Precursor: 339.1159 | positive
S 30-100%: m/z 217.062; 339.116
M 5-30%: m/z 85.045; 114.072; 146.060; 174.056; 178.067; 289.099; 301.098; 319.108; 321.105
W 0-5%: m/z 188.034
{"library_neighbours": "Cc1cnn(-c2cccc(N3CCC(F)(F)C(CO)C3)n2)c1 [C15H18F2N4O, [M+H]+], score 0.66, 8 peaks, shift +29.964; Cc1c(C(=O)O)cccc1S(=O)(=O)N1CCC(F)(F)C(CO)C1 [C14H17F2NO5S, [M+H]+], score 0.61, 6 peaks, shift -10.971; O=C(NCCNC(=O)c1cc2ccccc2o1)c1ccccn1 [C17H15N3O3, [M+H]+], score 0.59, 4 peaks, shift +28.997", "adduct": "[M+H]+", "formula": "C16H16F2N2O4", "neutral_losses": "H2O (water) to 321.105", "smiles": "O=C(c1cc(-c2cccc(O)c2)on1)N1CCC(F)(F)C(CO)C1", "instrument": "Bruker timsTOF Pro 2", "collision_energy": "20 eV", "ccs": "176.9"}
